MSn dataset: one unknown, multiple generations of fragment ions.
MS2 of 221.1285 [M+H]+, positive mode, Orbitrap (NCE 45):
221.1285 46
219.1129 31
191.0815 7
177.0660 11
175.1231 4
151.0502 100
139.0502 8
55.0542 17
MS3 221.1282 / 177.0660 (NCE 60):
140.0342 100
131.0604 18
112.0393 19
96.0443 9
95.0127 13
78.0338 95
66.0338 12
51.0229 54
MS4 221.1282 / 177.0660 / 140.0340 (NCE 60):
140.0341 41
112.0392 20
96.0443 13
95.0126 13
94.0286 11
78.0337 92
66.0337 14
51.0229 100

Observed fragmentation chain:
C12H17N2O2+, minus C3H8 gives C9H9N2O2+
Q: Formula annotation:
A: C12H16N2O2
Q: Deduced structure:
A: CC1CCN(c2ccc(C(=O)O)cn2)CC1
